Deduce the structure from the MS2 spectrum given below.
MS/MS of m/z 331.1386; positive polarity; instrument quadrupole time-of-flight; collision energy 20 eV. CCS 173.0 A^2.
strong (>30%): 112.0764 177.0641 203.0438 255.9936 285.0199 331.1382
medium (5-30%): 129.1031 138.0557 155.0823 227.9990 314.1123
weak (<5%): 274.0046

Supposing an [M+H]+ ion, M works out to 331.1386 - 1.0073 = 330.1313 Da.
Taking C14H17F3N4O2 from the 56 candidates at 10 ppm (+2.9 ppm error, RDBE 7).
The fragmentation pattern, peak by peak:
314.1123 C14H15F3N3O2+, loss of ammonia (H3N)
203.0438 C8H6F3N2O+, loss of C6H12N2O
177.0641 C7H8F3N2+, loss of C7H10N2O2
155.0823 C7H11N2O2+, loss of C7H7F3N2
138.0557 C7H8NO2+, loss of C7H10F3N3
129.1031 C6H13N2O+, loss of C8H5F3N2O
112.0764 C6H10NO+, loss of C8H8F3N3O
Result: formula C14H17F3N4O2, SMILES Cc1cc(NC(=O)NC2CC(CC(N)=O)C2)cnc1C(F)(F)F
